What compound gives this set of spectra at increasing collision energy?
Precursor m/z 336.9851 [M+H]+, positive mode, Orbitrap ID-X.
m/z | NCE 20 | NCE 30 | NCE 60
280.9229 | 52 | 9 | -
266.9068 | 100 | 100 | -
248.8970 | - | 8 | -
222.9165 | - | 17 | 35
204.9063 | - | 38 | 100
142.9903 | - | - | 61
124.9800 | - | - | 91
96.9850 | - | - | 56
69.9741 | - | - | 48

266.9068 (C5H4BrN2O4S+) rules the low-energy spectrum, and 204.9063 (C4H2BrN2OS+) rules the high-energy one.
formula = C10H13BrN2O4S
smiles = COC(=O)c1nc(NC(=O)OC(C)(C)C)sc1Br
